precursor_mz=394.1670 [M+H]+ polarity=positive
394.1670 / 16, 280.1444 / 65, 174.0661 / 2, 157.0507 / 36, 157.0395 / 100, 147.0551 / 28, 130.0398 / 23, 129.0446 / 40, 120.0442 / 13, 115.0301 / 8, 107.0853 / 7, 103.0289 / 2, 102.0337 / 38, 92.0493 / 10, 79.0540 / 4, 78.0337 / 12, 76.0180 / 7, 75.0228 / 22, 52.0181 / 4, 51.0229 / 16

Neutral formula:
C21H20FN5O2
Major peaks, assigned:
280.1444 C17H18N3O+, 157.0395 C9H5N2O+, 147.0551 C8H7N2O+, 129.0446 C8H5N2+, 115.0301 C4H4FN2O+
Double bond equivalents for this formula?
14
Substructures:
amide; benzene ring; pyrrolidine; pyrimidine; aryl fluoride
Annotation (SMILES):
O=C(c1ccc2nccnc2c1)N1CC2CCCC2(COc2ncc(F)cn2)C1
Instrument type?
Orbitrap ID-X, MSn scans merged into one pseudo-MS2
CE:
stepped or merged NCE 20/30/40/60
